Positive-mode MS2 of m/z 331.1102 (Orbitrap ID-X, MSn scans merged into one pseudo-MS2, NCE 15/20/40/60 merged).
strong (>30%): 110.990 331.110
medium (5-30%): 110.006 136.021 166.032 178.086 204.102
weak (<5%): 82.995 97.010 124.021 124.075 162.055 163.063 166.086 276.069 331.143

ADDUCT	[M+H]+
CANDIDATE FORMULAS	C11H19N6O2PS (+0.4 ppm), C10H12F6N6 (+0.5 ppm), C14H16F2N2O5 (+0.6 ppm), C17H18N2O3S (-2.7 ppm); 39 CHNOPSFCl formulas within 5 ppm
FORMULA	C17H18N2O3S
PRECURSOR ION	C17H19N2O3S+
FRAGMENTS	204.102 C12H14NO2+, 166.032 C8H8NOS+, 110.990 C5H3OS+
SMILES	Cc1cc(OC2CN(C(=O)c3ccsc3)C2)cc(=O)n1C1CC1
